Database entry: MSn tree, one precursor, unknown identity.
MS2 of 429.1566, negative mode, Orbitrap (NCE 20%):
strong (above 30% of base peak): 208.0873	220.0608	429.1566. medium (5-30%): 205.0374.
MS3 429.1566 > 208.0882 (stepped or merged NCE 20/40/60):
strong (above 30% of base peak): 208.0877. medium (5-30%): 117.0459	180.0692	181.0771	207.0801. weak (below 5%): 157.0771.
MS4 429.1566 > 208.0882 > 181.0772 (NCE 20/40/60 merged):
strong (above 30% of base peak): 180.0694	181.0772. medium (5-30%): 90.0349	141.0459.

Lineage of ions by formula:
C24H21N4O4- -(C11H11NO4)-> C13H10N3- -(CHN)-> C12H9N2-
By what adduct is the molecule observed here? [M-H]-
Formula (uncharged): C24H22N4O4
Which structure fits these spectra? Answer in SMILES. COc1ccc(C(=O)NCC(=O)Nc2ccc(-n3cnc4ccccc43)cc2)cc1OC
